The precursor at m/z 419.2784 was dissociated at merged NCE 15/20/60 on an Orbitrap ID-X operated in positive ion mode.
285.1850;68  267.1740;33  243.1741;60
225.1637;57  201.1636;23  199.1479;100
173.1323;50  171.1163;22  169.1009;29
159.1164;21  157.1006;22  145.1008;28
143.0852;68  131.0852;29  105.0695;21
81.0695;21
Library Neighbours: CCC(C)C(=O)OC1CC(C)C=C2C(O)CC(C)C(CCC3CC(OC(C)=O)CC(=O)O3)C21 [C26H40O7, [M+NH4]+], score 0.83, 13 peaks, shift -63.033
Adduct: [M+H-H2O]+
Formula: C25H40O6
Smiles: CCC(C)(C)C(=O)OC1CC(C)C=C2C=CC(C)C(CCC(O)CC(O)CC(=O)O)C21
Name: Simvastatin acid
